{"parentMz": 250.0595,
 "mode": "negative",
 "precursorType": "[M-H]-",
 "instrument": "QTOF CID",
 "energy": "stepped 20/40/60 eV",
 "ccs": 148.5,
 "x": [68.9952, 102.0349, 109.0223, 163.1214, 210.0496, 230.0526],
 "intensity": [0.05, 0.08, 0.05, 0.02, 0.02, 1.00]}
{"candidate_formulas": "C12H8F3N3 (-1.0 ppm), C9H9N5O4 (+5.3 ppm), C6H13ClF3N3O2 (+7.7 ppm), C11H13ClF3N (-8.3 ppm), C5H13F3N3O3P (+8.4 ppm); 16 CHNOPSFCl formulas within 10 ppm", "formula": "C12H8F3N3", "fragments": "230.0526 C12H6F2N3-; 102.0349 C7H4N-; 68.9952 CF3-", "rdbe": "9", "smiles": "N#Cc1ccc(Cn2ccc(C(F)(F)F)n2)cc1"}
